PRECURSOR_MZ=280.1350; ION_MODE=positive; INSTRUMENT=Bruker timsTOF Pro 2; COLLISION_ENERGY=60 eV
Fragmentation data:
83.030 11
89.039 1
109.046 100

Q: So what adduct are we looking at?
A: [M+H]+
Q: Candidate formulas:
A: C15H18FNO3 (+2.3 ppm), C11H17N7S (+4.0 ppm), C10H19ClFN5O (+5.4 ppm); 18 CHNOPSFCl formulas within 10 ppm
Q: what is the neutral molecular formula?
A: C15H18FNO3
Q: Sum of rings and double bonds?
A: 7
Q: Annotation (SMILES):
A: CC(Cc1ccccc1F)C(=O)N(CC(=O)O)C1CC1
